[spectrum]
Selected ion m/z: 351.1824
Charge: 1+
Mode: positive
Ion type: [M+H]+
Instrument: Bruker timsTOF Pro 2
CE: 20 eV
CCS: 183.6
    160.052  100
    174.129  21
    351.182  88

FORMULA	C20H22N4O2
SMILES	Cc1ccn2ncc(C(=O)N3CCC(c4ccccc4)C(CO)C3)c2n1
